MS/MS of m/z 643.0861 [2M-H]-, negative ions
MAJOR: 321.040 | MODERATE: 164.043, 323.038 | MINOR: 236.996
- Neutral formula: C13H11ClN4O4
- Formula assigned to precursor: C26H21Cl2N8O8-
- Annotate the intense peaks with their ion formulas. 321.040 C13H10ClN4O4-
- SMILES: O=C(NCc1nnc(C2CC2)o1)c1cc(Cl)cc([N+](=O)[O-])c1
- Instrument: Bruker timsTOF Pro 2
- Which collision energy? 40 eV
- CCS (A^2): 235.0
